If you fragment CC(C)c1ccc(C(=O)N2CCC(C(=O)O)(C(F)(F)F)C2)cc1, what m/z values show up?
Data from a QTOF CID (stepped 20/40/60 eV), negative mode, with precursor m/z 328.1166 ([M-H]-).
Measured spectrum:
98.0404 8.9 / 109.0263 6.8 = C4H4F3- / 162.0939 6.8 / 224.1066 4.8 = C15H14NO- / 244.1136 23.4 = C15H15FNO- / 264.1211 100.0 = C15H16F2NO- / 284.1275 13.6 = C15H17F3NO-
